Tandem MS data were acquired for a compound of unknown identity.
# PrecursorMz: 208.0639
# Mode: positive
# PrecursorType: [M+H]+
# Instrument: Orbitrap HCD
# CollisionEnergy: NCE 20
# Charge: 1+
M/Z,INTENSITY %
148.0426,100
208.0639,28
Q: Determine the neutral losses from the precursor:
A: C2H4O2 (acetic acid) to 148.0426
Q: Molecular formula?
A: C7H13NO4S
Q: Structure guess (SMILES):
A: CN1CCS(=O)(=O)CC1CC(=O)O
